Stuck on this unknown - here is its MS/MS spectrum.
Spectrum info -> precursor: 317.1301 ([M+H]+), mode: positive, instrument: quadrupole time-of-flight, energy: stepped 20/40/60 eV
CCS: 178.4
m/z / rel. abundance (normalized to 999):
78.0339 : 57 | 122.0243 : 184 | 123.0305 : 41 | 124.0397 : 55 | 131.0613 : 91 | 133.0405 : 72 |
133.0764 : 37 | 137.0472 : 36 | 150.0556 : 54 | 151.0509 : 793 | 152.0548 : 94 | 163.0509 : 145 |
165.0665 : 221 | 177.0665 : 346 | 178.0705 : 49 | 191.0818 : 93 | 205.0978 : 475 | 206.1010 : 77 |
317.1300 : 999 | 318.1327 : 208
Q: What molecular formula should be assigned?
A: C17H17FN2O3
Q: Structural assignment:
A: O=C(O)c1ccc(N2CCC(Oc3ccc(F)cc3)CC2)nc1
